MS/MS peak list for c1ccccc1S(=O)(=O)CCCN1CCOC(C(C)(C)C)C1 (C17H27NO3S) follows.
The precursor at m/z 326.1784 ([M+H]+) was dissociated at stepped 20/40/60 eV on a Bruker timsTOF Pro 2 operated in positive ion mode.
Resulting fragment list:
- high: 326.179 [C17H28NO3S+] 183.048 [C9H11O2S+] 77.039 [C6H5+]
- mid: 141.001 [C6H5O2S+] 256.101 [C12H18NO3S+] 125.006 [C6H5OS+]
- low: 270.116 [C13H20NO3S+] 185.045 226.090 [C11H16NO2S+] 97.011 [C5H5S+] 156.139 [C9H18NO+]
CCS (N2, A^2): 177.9
